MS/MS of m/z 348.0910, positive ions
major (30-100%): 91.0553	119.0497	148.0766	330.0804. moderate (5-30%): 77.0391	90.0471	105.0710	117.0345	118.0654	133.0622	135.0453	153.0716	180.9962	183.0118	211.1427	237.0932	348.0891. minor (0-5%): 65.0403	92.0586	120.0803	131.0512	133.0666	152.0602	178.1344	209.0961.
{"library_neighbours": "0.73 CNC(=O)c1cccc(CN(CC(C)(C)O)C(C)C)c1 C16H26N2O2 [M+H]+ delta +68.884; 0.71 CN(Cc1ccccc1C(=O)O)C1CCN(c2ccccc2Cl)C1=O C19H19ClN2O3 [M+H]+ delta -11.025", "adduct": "[M+H]+", "candidate_formulas": "C16H15FN3O3P (+0.6 ppm), C19H19Cl2NO (-1.9 ppm), C17H17NO5S (+2.8 ppm), C12H18ClN5O3S (+5.3 ppm), C13H11ClFN9 (+7.9 ppm); 83 CHNOPSFCl formulas within 10 ppm", "formula": "C17H17NO5S", "fragments": "330.0804 C17H16NO4S+, 180.9962 C8H5O3S+, 148.0766 C9H10NO+, 133.0622 C9H9O+, 119.0497 C8H7O+, 118.0654 C8H8N+, 117.0345 C8H5O+, 91.0553 C7H7+", "neutral_losses": "H2O (water) to 330.0804", "smiles": "c12cc(S(=O)(=O)NCCc3cccc(C(=O)O)c3)ccc1OCC2", "instrument": "Bruker timsTOF Pro 2", "collision_energy": "stepped 20/40/60 eV", "ccs": "186.9"}
